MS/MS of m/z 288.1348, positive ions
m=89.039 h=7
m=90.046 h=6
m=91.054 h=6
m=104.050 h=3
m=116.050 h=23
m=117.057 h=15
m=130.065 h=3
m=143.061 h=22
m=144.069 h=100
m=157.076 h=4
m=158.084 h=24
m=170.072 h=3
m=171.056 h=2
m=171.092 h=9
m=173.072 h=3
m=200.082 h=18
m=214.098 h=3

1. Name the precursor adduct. [M+H]+
2. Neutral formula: C15H17N3O3
3. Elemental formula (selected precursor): C15H18N3O3+
4. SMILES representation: O=C(c1ccc(-n2ccnc2)cc1)N1CCOC(CO)C1
5. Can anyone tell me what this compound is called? [(2R)-4-[4-(1H-imidazol-1-yl)benzoyl]morpholin-2-yl]methanol
6. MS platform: Bruker timsTOF Pro 2
7. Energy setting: 60 eV
8. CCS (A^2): 177.7
